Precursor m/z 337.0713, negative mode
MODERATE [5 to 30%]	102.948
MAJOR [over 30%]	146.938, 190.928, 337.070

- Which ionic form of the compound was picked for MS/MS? [M-H]-
- What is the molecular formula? C19H14O6
- Which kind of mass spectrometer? Orbitrap ID-X
- Energy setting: NCE 20%
